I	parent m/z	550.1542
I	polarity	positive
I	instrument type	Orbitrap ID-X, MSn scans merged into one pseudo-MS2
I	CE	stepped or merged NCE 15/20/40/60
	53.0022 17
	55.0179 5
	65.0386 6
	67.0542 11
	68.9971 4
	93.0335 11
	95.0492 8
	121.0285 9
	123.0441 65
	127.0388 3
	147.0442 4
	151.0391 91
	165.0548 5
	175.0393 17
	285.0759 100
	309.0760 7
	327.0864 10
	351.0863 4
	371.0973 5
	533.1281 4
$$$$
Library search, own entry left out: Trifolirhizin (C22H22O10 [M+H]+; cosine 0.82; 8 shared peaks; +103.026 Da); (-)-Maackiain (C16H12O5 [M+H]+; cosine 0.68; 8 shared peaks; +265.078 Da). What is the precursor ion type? [M+NH4]+. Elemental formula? C25H24O13. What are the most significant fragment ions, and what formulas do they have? 285.0759 C16H13O5+; 151.0391 C8H7O3+; 123.0441 C7H7O2+. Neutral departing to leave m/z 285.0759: C9H15NO8. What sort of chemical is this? Isoflavonoids / Furanoisoflavonoids. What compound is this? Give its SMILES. O=C(O)CC(=O)OCC1OC(Oc2ccc3c(c2)OCC2c4cc5c(cc4OC32)OCO5)C(O)C(O)C1O. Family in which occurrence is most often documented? Fabaceae.
